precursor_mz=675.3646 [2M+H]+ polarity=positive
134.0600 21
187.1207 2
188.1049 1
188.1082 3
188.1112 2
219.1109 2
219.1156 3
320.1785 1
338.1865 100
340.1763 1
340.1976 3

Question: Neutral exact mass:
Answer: 337.1790
Question: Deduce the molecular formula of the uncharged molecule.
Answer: C20H23N3O2
Question: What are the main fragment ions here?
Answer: 338.1865 C20H24N3O2+; 188.1082 C12H14NO+; 134.0600 C8H8NO+
Question: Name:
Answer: N-[4-(2,3-dihydro-1H-indol-1-yl)-4-oxobutyl]-2,6-dimethylpyridine-3-carboxamide
Question: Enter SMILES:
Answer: Cc1ccc(C(=O)NCCCC(=O)N2CCc3ccccc32)c(C)n1
Question: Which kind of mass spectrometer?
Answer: Bruker timsTOF Pro 2
Question: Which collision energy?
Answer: 40 eV
Question: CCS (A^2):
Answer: 260.1
